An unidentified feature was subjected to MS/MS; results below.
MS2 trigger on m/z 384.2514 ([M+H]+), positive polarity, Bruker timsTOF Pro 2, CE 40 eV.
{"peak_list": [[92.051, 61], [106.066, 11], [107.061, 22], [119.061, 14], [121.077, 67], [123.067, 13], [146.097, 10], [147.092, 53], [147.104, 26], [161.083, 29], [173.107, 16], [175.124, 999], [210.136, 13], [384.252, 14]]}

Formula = C20H29N7O
Groups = methoxy; secondary amine; tertiary amine; aniline nitrogen; pyridine; piperidine; pyrrolidine
Smiles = COC1CN(c2ccnc(N)n2)CC1NC1CCN(Cc2ccncc2)CC1
